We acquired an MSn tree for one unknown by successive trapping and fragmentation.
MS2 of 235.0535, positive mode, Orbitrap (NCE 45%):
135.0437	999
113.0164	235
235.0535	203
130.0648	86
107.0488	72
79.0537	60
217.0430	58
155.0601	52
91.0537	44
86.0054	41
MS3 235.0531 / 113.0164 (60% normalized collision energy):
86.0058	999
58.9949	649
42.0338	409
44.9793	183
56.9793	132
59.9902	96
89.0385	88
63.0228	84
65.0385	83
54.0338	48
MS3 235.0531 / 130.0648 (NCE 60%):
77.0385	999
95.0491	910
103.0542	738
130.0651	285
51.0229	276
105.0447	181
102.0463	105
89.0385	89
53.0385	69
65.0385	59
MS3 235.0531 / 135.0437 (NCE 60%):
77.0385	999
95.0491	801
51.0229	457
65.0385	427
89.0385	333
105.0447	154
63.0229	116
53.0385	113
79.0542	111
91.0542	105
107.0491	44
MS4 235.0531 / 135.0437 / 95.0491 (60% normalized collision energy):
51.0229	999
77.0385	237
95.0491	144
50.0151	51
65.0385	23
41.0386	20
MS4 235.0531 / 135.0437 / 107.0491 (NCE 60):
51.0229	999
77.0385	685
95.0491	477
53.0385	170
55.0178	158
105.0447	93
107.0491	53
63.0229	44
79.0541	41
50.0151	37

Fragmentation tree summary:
C11H11N2O2S+, minus C7H6O2 gives C4H5N2S+
C11H11N2O2S+, minus C3H4N2S gives C8H7O2+, minus C2O gives C6H7O+
C11H11N2O2S+, minus C3H4N2S gives C8H7O2+, minus CO gives C7H7O+
1. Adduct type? [M+H]+
2. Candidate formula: C11H10N2O2S
3. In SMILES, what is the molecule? Nc1ncc(Cc2cccc(C(=O)O)c2)s1
